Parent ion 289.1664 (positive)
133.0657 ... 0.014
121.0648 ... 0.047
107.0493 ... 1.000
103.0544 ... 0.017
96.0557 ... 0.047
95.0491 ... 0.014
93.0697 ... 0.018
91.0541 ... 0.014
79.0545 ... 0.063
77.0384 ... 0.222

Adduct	[M+H]+
Neutral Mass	288.1586
Candidate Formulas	C15H20N4O2 (+1.7 ppm), C15H28OS2 (+3.4 ppm), C14H25ClN2O2 (-4.6 ppm), C9H22F2N4O4 (-6.2 ppm), C14H24O6 (+6.4 ppm); 15 CHNOPSFCl formulas within 10 ppm
Formula	C15H20N4O2
Precursor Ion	C15H21N4O2+
Rdbe	8
Smiles	CC(NC(=O)C(C)(C)Cc1ccc(O)cc1)c1nc[nH]n1
Instrument	Bruker timsTOF Pro 2
Collision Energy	60 eV
Ccs	165.6
